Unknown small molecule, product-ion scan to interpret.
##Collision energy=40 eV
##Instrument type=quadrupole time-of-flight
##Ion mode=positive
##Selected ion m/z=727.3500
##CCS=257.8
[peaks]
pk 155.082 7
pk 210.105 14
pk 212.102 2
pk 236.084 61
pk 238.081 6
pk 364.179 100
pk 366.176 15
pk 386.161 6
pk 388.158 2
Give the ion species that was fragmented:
[2M+H]+
Which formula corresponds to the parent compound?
C19H26ClN3O2
Predicted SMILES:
CN1CC(CNC(=O)N2CCC(C)(c3cccc(Cl)c3)CC2)CC1=O
